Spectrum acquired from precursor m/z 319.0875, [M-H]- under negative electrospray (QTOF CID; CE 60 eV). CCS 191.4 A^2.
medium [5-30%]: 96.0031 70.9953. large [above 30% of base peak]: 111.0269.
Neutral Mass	320.0943
Candidate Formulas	C14H16N4O3S (+1.5 ppm), C8H22Cl2N6OS (-1.6 ppm), C11H20ClF3N2OS (+3.4 ppm), C11H14F2N4O5 (+4.8 ppm), C7H16F3N6O3P (-8.1 ppm); 74 CHNOPSFCl formulas within 10 ppm
Formula	C14H16N4O3S
Fragments	111.0269 C6H7S-; 96.0031 C5H4S-
Smiles	Cc1sc(C(=O)N2Cc3nnc(C)n3CC2C(=O)O)cc1C
Name	7-(4,5-dimethylthiophene-2-carbonyl)-3-methyl-5H,6H,7H,8H-[1,2,4]triazolo[4,3-a]pyrazine-6-carboxylic acid
